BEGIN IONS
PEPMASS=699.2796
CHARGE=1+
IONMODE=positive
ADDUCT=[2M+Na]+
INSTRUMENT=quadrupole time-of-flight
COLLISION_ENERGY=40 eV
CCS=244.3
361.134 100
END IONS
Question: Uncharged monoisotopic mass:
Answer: 338.1442
Question: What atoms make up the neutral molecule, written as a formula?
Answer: C17H20F2N2O3
Question: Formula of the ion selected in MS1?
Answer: C34H40F4N4NaO6+
